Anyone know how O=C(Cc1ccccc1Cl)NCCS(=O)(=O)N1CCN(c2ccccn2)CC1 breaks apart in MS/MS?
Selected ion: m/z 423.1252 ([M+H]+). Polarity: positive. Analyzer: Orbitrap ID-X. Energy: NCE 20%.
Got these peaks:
47.0125 (2), 121.0757 (3), 125.0152 (3), 164.1180 (72), 196.0521 (7), 260.0139 (35), 271.1221 (5), 423.1239 (100)
